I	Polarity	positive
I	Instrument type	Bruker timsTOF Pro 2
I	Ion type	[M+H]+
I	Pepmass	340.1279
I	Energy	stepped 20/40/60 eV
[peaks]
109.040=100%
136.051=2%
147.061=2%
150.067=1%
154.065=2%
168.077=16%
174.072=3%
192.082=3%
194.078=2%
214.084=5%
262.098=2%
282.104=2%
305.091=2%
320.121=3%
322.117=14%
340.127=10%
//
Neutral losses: H2O (water) to 322.117. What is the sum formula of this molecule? C16H16F3N3O2. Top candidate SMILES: Cc1cc(C(=O)N2CC(O)CC2c2ccccc2C(F)(F)F)[nH]n1.
